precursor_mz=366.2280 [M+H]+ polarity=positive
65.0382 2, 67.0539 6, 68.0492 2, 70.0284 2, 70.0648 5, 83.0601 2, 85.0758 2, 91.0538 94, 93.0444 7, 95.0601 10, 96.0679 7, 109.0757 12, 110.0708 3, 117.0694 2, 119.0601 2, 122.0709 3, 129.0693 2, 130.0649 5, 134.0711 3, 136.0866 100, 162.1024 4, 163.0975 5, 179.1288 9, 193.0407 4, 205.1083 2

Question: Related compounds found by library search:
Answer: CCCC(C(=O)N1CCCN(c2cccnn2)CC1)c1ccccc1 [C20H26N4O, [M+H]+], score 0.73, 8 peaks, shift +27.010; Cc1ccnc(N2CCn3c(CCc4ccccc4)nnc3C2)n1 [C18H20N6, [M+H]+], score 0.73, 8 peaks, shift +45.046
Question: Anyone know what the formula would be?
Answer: C21H27N5O
Question: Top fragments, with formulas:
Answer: 179.1288 C9H15N4+; 136.0866 C7H10N3+; 109.0757 C6H9N2+; 96.0679 C5H8N2+; 95.0601 C5H7N2+; 93.0444 C5H5N2+; 91.0538 C7H7+; 67.0539 C5H7+
Question: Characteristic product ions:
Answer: 91.0538 = benzyl/tropylium
Question: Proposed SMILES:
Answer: C=CCCC(NC(=O)N1CCN(c2nccnc2C)CC1)c1ccccc1
Question: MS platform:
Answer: Orbitrap ID-X
Question: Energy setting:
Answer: NCE 60
